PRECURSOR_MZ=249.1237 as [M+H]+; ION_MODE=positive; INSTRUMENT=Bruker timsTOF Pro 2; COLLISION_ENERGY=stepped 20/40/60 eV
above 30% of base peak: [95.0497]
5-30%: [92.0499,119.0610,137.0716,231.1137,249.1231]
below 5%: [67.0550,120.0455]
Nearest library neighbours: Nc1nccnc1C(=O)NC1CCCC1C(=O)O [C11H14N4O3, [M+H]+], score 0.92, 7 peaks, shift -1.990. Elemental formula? C13H16N2O3. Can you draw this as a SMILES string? Cc1cccc(C(=O)NC2CCCC2C(=O)O)n1.
